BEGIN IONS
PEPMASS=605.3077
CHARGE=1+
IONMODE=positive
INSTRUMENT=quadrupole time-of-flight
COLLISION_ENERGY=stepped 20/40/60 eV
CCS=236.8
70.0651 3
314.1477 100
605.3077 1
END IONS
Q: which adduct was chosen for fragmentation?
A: [2M+Na]+
Q: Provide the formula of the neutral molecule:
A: C15H21N3O3
Q: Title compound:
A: 1-[2-(5-cyclopropyl-1,2,4-oxadiazol-3-yl)pyrrolidin-1-yl]-2-(oxolan-2-yl)ethan-1-one
Q: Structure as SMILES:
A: O=C(CC1CCCO1)N1CCCC1c1noc(C2CC2)n1
